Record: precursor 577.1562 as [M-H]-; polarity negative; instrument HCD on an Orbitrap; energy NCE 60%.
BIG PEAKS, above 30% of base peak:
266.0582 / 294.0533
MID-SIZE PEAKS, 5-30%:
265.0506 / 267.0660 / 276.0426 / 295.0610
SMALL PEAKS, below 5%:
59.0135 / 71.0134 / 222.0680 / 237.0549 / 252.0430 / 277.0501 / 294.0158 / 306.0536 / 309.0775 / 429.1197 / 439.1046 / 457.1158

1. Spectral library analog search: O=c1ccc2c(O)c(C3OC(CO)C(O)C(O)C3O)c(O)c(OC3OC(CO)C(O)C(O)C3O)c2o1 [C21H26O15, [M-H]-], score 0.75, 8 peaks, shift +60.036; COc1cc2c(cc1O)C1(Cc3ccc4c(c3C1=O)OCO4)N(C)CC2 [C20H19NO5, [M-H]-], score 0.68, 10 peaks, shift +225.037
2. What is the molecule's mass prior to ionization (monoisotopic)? 578.1636
3. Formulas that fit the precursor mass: C27H30O14 (-0.1 ppm), C22H37Cl2FN2O8S (+0.5 ppm), C28H31FO10S (+2.2 ppm); 404 CHNOPSFCl formulas within 5 ppm
4. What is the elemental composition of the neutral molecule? C27H30O14
5. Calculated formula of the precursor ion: C27H29O14-
6. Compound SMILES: OC1C(CO)OC(Oc2ccc(-c3coc4c(C5OC(CO)C(O)C(O)C5O)c(O)ccc4c3=O)cc2)C(O)C1O
